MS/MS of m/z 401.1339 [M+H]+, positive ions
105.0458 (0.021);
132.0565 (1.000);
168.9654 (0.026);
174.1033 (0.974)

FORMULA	C20H25BrN4
PRECURSOR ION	C20H26BrN4+
FRAGMENTS	174.1033 C10H12N3+; 132.0565 C7H6N3+
SMILES	CC(C)n1ncc2cc(CNC(C)(C)Cc3ccc(Br)cc3)cnc21
INSTRUMENT	Bruker timsTOF Pro 2
COLLISION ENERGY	40 eV
CCS	194.9
